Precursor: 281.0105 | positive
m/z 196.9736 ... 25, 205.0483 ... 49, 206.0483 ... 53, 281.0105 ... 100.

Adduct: [M+Na]+
Neutral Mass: 258.0211
Candidate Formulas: C11H6N4O2S (+0.5 ppm), C10H8ClFN2O3 (+2.1 ppm), C6H7ClN8S (+3.8 ppm); 17 CHNOPSFCl formulas within 5 ppm
Formula: C11H6N4O2S
Smiles: c1coc(-c2nn3c(-c4ccco4)nnc3s2)c1
Instrument: Orbitrap ID-X
Collision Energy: 15% (normalized)
